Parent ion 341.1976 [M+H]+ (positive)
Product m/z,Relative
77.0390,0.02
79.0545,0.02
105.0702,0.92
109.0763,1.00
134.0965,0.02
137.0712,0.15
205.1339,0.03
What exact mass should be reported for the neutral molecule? 340.1899
Formula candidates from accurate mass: C19H24N4O2 (+1.2 ppm), C11H28N6O4S (+3.1 ppm), C13H29ClN4O4 (+7.6 ppm), C15H20N10 (+9.1 ppm), C7H21F5N10 (+9.5 ppm); 38 CHNOPSFCl formulas within 10 ppm
Give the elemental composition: C19H24N4O2
The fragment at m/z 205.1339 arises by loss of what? C7H8N2O
Putative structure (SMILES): O=C(Cc1c(C)n[nH]c1C)NC1CCN(Cc2ccc(C)cc2)C1=O
MS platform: Bruker timsTOF Pro 2
Which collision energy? 40 eV
CCS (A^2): 187.6
